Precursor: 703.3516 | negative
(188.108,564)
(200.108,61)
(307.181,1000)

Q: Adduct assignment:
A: [2M-H]-
Q: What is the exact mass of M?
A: 352.1787
Q: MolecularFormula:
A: C21H24N2O3
Q: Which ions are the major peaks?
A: 307.181 C20H23N2O-, 200.108 C13H14NO-, 188.108 C12H14NO-
Q: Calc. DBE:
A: 11
Q: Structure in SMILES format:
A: O=C(NC(C(=O)O)c1ccccc1)C1CCCN(Cc2ccccc2)C1
Q: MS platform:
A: Bruker timsTOF Pro 2
Q: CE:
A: 60 eV
Q: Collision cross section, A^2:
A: 263.7
